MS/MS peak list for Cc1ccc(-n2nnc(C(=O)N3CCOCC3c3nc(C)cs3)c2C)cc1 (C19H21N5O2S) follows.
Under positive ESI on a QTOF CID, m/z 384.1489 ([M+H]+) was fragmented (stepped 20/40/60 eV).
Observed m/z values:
strong (>30%): 132.081 144.081 172.076 243.124 [C13H15N4O+] 271.095 384.149 [C19H22N5O2S+]
medium (5-30%): 91.055 [C7H7+] 115.055 117.068 142.033 [C6H8NOS+] 143.073 171.092 174.092 199.087 200.084 215.118
Collision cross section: 193.7
